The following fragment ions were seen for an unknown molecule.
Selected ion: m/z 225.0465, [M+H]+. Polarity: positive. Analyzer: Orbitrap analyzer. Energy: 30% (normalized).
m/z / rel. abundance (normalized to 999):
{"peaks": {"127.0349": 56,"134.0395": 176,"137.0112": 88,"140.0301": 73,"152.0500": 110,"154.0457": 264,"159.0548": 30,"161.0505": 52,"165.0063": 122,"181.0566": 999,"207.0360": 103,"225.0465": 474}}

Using [M+H]+, the arithmetic 225.0465 - 1.0073 gives 224.0392 Da for M.
8 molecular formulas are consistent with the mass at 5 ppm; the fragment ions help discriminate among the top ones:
C10H6F2N2O2 -2.3 ppm, 90%
C6H13N2O3PS +3.5 ppm, 16%
C5H12N4O2S2 -4.2 ppm, 62%
C11H10FO2P -4.6 ppm, 56%
With C10H6F2N2O2, the peak at m/z 161.0505 becomes C9H6FN2+; with C5H12N4O2S2 it stays unassigned.
Since C10H6F2N2O2 explains more fragment intensity than any rival, it was chosen (-2.3 ppm, RDBE 8).
Proposed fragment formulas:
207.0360 C10H5F2N2O+, loss of water (H2O)
181.0566 C9H7F2N2+, loss of carbon dioxide (CO2)
161.0505 C9H6FN2+, loss of CHFO2
159.0548 C9H7N2O+, loss of CF2O
Compound: c1(-c2[nH]ncc2C(=O)O)c(F)cccc1F; Formula: C10H6F2N2O2
